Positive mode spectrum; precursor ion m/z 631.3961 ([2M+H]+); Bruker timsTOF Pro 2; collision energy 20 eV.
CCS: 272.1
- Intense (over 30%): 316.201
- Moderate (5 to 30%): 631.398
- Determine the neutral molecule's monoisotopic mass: 315.1947
- Write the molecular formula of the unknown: C18H25N3O2
- Which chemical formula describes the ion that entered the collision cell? C36H51N6O4+
- Main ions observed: 316.201 C18H26N3O2+
